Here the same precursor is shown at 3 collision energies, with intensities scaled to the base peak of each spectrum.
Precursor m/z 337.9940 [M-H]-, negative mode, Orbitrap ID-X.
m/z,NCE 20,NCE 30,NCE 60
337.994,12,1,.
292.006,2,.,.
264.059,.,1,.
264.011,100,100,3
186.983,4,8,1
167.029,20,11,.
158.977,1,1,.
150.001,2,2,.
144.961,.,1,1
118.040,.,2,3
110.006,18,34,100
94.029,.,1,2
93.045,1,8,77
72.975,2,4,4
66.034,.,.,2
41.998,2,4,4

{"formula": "C14H11Cl2N3OS", "smiles": "O=C(CSc1ccccn1)NN=Cc1ccc(Cl)c(Cl)c1"}
